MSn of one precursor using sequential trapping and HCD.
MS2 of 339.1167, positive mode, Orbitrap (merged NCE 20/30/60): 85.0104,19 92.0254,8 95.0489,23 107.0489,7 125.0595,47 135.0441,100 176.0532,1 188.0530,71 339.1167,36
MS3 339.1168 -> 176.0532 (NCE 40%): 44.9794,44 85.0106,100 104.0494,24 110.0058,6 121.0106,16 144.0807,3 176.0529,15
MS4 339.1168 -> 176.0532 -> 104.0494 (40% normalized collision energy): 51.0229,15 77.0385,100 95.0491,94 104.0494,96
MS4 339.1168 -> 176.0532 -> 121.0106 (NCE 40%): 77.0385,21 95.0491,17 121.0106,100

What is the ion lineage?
C19H19N2O2S+ -(C9H9NO2)-> C10H10NS+ -(C3H4S)-> C7H6N+
C19H19N2O2S+ -(C9H9NO2)-> C10H10NS+ -(C3H5N)-> C7H5S+
State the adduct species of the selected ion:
[M+H]+
Molecular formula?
C19H18N2O2S
Chemical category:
Benzene and substituted derivatives
Name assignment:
3-methoxy-N-[2-(2-phenyl-1,3-thiazol-4-yl)ethyl]benzamide
In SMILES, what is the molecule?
COc1cccc(C(=O)NCCc2csc(-c3ccccc3)n2)c1
